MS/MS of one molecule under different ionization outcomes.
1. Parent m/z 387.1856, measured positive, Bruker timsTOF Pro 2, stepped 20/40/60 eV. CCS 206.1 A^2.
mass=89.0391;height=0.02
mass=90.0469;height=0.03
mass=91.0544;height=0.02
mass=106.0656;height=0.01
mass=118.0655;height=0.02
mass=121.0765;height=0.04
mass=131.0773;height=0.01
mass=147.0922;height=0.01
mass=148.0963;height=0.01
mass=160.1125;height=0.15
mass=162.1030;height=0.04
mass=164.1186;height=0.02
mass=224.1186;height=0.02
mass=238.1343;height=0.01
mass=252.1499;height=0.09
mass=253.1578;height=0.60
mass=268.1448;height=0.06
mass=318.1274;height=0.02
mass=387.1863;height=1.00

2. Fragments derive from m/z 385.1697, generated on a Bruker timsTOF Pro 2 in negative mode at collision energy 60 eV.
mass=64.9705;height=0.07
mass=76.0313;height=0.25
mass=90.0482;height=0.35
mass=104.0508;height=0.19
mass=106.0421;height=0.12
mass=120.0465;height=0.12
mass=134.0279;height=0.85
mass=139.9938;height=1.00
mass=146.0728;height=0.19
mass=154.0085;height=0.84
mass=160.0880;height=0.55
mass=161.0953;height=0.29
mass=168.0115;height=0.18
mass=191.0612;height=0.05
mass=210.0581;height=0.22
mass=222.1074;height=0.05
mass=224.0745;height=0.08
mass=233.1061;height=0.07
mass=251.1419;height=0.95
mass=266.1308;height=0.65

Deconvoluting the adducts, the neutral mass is 386.1783 from 387.1856 as [M+H]+; 386.1770 from 385.1697 as [M-H]-.
1. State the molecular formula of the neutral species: C20H26N4O2S
2. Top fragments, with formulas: from the [M+H]+ precursor, 252.1499 C16H18N3+; 162.1030 C9H12N3+; 121.0765 C7H9N2+; 90.0469 C7H6+
3. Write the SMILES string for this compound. Cc1nc2c(c(NCc3ccc(S(=O)(=O)N4CCCC4)cc3)n1)CCCC2
